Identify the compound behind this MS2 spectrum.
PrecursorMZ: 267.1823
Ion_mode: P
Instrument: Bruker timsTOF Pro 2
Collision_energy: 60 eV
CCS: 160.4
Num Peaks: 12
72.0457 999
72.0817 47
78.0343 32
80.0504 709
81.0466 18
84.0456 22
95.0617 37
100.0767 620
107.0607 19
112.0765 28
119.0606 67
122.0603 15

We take [M+H]+, so the intact neutral weighs 267.1823 - 1.0073 = 266.1750 Da.
How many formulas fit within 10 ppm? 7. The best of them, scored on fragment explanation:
C10H23FN4O3 -1.5 ppm, 93%
C13H22N4O2 +2.8 ppm, 100%
C11H27N2O3P -3.4 ppm, 66%
C10H26N4O2S -9.9 ppm, 64%
Best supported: C13H22N4O2, mass error +2.8 ppm, RDBE 5.
Peak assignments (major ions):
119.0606 C7H7N2+, loss of C6H16N2O2
100.0767 C5H10NO+, loss of C8H13N3O
95.0617 C5H7N2+, loss of C8H16N2O2
80.0504 C5H6N+, loss of C8H17N3O2
78.0343 C5H4N+, loss of C8H19N3O2
72.0817 C4H10N+, loss of C9H13N3O2
72.0457 C3H6NO+, loss of C10H17N3O
Bond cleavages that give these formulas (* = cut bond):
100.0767 *CCC(=O)N(C)C
95.0617 *CC(*)c1ncc[nH]1
72.0457 *C(=O)N(C)C
We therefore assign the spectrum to COC1CC(c2ncc[nH]2)N(CCC(=O)N(C)C)C1, a compound of formula C13H22N4O2.
Alternative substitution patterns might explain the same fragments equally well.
